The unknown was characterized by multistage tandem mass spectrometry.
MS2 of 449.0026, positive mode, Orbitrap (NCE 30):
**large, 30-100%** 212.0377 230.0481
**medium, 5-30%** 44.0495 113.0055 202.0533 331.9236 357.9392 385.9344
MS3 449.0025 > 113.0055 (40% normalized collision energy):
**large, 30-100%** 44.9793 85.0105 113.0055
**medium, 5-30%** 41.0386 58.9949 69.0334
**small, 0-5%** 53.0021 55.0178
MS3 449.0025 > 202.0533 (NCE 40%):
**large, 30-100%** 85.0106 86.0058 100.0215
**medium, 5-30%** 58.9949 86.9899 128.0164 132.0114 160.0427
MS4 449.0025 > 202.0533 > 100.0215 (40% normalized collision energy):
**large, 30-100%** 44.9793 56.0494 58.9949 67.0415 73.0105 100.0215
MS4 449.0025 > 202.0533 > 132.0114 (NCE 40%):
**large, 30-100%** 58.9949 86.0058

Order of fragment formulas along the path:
C15H18IN2O4S+ -(C10H13IN2O3)-> C5H5OS+
C15H18IN2O4S+ -(C7H6INO)-> C8H12NO3S+ -(C4H6O3)-> C4H6NS+
C15H18IN2O4S+ -(C7H6INO)-> C8H12NO3S+ -(C4H6O)-> C4H6NO2S+
{"adduct": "[M+H]+", "formula": "C15H17IN2O4S", "smiles": "CCOC(=O)C(N)CSC1CC(=O)N(c2ccc(I)cc2)C1=O"}
